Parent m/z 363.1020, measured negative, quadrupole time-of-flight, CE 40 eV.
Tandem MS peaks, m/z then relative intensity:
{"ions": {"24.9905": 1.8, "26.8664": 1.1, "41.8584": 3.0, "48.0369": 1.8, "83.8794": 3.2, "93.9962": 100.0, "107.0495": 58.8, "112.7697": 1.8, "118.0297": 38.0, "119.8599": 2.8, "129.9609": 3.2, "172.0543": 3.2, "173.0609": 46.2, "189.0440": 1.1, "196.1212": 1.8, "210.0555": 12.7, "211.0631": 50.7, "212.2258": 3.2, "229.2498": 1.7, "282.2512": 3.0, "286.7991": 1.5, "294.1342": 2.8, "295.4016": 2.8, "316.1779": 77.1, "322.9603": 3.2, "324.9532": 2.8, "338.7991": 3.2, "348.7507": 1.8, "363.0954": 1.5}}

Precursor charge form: [M-H]-. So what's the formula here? C17H20N2O5S. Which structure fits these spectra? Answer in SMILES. CNS(=O)(=O)c1cc(C(=O)N(Cc2ccccc2OC)C2CC2)co1.
